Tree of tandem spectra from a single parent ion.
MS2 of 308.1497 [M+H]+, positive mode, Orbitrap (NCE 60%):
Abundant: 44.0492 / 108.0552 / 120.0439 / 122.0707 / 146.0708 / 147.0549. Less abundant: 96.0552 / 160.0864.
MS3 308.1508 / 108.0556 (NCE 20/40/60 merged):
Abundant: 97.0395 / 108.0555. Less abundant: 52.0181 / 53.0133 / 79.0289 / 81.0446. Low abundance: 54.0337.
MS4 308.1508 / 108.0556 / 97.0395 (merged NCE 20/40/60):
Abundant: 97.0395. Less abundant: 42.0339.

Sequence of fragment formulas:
C17H18N5O+, minus C12H12N2O gives C5H6N3+
Q: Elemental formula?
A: C17H17N5O
Q: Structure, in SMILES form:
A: c1cnc(N2CC3CN(c4nc5ccccc5o4)CC3C2)nc1
